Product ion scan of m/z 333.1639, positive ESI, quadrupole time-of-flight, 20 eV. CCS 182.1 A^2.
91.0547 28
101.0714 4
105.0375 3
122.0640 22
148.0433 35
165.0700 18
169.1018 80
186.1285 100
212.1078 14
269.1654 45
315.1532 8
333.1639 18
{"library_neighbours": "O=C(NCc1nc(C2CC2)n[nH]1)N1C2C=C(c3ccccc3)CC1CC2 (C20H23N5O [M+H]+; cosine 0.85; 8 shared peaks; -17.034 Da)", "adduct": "[M+H]+", "formula": "C18H24N2O2S", "smiles": "CC(CS(C)=O)NC(=O)N1C2C=C(c3ccccc3)CC1CC2", "name": "N-(1-methanesulfinylpropan-2-yl)-3-phenyl-8-azabicyclo[3.2.1]oct-2-ene-8-carboxamide"}
